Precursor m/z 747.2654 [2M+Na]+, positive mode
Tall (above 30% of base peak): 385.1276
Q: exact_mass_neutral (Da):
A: 362.1379
Q: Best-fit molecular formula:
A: C20H18N4O3
Q: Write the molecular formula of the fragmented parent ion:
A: C40H36N8NaO6+
Q: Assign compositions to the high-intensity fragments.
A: 385.1276 C20H18N4NaO3+
Q: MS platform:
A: Bruker timsTOF Pro 2
Q: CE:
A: 20/40/60 eV combined
Q: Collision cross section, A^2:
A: 254.8
